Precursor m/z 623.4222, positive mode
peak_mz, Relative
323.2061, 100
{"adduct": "[2M+Na]+", "formula": "C14H28N4O3", "instrument": "Bruker timsTOF Pro 2", "collision_energy": "stepped 20/40/60 eV", "ccs": "241.4"}
